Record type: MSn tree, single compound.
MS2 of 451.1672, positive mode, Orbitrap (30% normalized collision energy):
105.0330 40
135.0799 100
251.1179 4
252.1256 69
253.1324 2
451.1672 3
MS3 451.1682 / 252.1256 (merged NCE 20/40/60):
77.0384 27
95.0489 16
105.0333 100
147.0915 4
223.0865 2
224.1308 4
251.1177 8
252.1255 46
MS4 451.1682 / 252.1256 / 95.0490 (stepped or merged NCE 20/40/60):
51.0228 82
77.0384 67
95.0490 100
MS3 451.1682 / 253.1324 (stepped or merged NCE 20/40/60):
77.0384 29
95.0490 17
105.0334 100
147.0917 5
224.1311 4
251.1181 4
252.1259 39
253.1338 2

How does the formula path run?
C25H27N2O4S+, minus C9H10O3S gives C16H17N2O+
Q: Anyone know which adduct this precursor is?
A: [M+H]+
Q: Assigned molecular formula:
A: C25H26N2O4S
Q: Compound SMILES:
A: c1cc2c(cc1NS(=O)(=O)CCc1ccc(OC)cc1)N(C(=O)c1ccccc1)CCC2
